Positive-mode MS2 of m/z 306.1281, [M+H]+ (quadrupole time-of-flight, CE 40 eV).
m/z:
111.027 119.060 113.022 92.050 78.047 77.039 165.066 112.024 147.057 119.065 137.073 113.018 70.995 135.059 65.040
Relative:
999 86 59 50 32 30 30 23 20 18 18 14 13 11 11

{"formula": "C15H19N3O2S", "smiles": "Cc1ccc(CN(C)C(=O)c2c[nH]nc2C2CCOC2)s1", "name": "N-methyl-N-[(5-methylthiophen-2-yl)methyl]-3-(oxolan-3-yl)-1H-pyrazole-4-carboxamide"}
